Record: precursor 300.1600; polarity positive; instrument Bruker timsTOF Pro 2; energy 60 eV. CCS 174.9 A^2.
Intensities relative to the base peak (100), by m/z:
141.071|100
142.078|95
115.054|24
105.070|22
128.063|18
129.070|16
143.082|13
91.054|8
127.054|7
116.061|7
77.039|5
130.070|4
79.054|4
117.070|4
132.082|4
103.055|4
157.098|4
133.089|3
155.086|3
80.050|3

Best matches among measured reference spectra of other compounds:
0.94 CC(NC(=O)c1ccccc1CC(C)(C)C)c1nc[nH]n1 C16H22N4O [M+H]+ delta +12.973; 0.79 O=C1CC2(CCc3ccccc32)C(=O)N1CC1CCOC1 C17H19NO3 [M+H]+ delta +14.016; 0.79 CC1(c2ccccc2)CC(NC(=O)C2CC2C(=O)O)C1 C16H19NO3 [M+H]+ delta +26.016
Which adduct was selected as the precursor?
[M+H]+
From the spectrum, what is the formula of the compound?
C18H21NO3
Proposed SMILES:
Cc1ccc(C23CC2CN(C(=O)C2CCC2C(=O)O)C3)cc1
